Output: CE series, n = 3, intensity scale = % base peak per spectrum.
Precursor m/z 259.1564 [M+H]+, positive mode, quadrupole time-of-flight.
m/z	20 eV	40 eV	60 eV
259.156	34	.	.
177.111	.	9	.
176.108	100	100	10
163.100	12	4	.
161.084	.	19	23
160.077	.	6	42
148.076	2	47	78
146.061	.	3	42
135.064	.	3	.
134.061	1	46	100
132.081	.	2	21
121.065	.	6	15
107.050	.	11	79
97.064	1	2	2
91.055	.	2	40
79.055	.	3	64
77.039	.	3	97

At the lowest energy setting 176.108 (C11H14NO+) is the base peak; at the highest, 134.061 (C8H8NO+) is.
FORMULA	C14H18N4O
SMILES	Cc1ccc2c(c1)OC(C)CN2Cc1cnnn1C
